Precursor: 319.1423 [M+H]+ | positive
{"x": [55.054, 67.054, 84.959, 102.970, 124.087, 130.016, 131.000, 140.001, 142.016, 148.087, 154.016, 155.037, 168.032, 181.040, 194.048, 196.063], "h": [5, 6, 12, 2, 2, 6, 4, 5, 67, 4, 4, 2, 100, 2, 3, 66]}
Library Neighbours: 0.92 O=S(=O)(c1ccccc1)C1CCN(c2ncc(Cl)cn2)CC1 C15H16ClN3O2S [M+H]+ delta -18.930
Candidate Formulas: C14H23ClN2O4 (+1.2 ppm), C15H19ClN6 (-3.0 ppm), C12H19FN4O5 (+3.4 ppm), C9H24Cl2N6O2 (+3.9 ppm); 22 CHNOPSFCl formulas within 5 ppm
Formula: C15H19ClN6
Fragments: 196.063 C9H11ClN3+; 168.032 C7H7ClN3+; 148.087 C8H10N3+; 142.016 C5H5ClN3+; 140.001 C5H3ClN3+; 130.016 C4H5ClN3+; 67.054 C5H7+; 55.054 C4H7+
Groups: piperidine; pyrimidine; aryl chloride
Smiles: Cc1cnc(N(C)C2CCCN(c3ncc(Cl)cn3)C2)nc1
Name: N-[1-(5-chloropyrimidin-2-yl)piperidin-3-yl]-N,5-dimethylpyrimidin-2-amine
Instrument: Orbitrap ID-X
Collision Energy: NCE 60
